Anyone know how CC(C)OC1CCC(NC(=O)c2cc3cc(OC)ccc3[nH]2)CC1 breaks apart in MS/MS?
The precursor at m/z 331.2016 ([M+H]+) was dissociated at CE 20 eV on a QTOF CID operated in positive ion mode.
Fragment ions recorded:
- 81.071 (26);
- 98.097 (27);
- 148.077 (261);
- 158.155 (45);
- 174.056 (443);
- 191.082 (184);
- 271.145 (1000);
- 289.156 (41);
- 331.202 (107)
CCS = 184.2
